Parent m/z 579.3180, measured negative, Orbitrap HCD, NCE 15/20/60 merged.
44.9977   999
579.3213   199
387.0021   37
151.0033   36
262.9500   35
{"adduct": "[M+HCOO]-", "candidate_formulas": "C30H46O8 (+1.0 ppm), C27H38N10O2 (+3.5 ppm), C29H49F3OS2 (+3.9 ppm); 88 CHNOPSFCl formulas within 5 ppm", "formula": "C30H46O8", "fragments": "44.9977 CHO2-", "np_class": "Terpenoids / Steroids / Cardenolides", "groups": "lactone; alcohol; methoxy; steroid-type tetracycle", "smiles": "COC1CC(OC2CCC3(C)C4CCC5(C)C(C6=CC(=O)OC6)CCC5(O)C4CCC3(O)C2)OC(C)C1O", "name": "Periplocymarin"}
